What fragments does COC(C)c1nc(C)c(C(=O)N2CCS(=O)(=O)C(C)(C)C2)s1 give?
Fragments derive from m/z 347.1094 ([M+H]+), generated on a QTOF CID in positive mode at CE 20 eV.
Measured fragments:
126.0377 : 24 / 193.0653 : 74 / 315.0837 : 1000 / 317.0802 : 99
347.1114 : 54
